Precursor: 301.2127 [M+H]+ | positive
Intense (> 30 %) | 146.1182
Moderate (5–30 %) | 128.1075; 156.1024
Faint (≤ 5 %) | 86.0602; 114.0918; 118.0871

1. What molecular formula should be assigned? C15H28N2O4
2. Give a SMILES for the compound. COCCC1COCCN1C(=O)C(C)NC(=O)C(C)(C)C
3. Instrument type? Bruker timsTOF Pro 2
4. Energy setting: 20 eV
5. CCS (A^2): 169.6
